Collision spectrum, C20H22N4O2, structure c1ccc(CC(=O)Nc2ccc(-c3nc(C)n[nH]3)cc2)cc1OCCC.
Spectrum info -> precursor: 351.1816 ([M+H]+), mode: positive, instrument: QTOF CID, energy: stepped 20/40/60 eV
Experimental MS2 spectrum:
- 107.0521,158
- 119.0612,40
- 133.0641,42
- 134.0720,48
- 147.0802,26
- 149.0967,35
- 174.0908,180
- 175.0985,410
- 201.0779,204
- 309.1354,102
- 351.1835,1000
Ion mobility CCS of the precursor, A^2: 201.7
